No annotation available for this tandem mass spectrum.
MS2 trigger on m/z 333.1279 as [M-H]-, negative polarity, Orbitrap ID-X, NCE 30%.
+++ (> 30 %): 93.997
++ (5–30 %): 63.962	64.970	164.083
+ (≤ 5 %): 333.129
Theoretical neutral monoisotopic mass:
334.1351
What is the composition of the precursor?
C17H21N2O3S-
Give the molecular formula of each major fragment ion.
93.997 CH4NO2S-, 64.970 HO2S-, 63.962 O2S-
Which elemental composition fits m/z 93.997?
CH4NO2S-
Which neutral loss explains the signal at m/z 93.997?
C16H17NO
Neutral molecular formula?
C17H22N2O3S
What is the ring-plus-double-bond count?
8
Substructure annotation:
amide; sulfonamide; benzene ring; piperidine
Annotation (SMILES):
c1(C(=O)N2CCC(S(=O)(=O)NC)CC2)ccc2c(c1)CCC=C2
